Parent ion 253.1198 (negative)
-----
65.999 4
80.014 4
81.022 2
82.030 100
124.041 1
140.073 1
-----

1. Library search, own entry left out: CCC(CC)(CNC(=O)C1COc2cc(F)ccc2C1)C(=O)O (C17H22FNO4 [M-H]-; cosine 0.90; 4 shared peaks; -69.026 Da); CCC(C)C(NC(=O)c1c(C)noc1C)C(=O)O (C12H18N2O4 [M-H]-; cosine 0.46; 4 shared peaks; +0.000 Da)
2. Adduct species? [M-H]-
3. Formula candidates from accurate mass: C12H24ClFS (-0.2 ppm), C12H18N2O4 (+1.7 ppm), C10H23O5P (-4.9 ppm), C13H19FN2S (+7.0 ppm), C11H21F2O2P (+9.3 ppm); 15 CHNOPSFCl formulas within 10 ppm
4. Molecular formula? C12H18N2O4
5. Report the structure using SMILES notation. Cc1conc1CNC(=O)CC(C)(C)CC(=O)O
6. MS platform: Bruker timsTOF Pro 2
7. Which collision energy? 60 eV
8. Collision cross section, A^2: 159.2
